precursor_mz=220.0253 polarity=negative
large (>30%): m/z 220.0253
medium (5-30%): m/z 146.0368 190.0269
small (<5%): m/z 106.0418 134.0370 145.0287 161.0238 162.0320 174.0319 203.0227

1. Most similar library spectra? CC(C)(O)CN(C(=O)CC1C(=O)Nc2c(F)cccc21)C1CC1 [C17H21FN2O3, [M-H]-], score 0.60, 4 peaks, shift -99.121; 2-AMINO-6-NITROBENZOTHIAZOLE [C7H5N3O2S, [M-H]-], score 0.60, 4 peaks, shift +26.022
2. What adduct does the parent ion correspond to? [M-H]-
3. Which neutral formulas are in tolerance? C6H3F4N5 (+0.5 ppm), C10H7NO5 (+0.7 ppm), C8H9F2NO2S (+1.7 ppm), C7H8FNO6 (-4.5 ppm), C5H8ClN5O3 (+4.6 ppm); 7 CHNOPSFCl formulas within 5 ppm
4. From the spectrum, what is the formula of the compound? C10H7NO5
5. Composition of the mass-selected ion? C10H6NO5-
6. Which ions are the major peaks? 203.0227 C10H5NO4-; 190.0269 C10H6O4-; 174.0319 C10H6O3-; 146.0368 C9H6O2-; 134.0370 C8H6O2-
7. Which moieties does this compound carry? phenol, nitro, benzene ring
8. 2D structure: c1(O)ccc2c(C)cc(=O)oc2c1[N+](=O)[O-]
9. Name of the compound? 7-Hydroxy-4-methyl-8-nitrocoumarin
10. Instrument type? Orbitrap ID-X
11. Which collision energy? NCE 20/45/60 merged
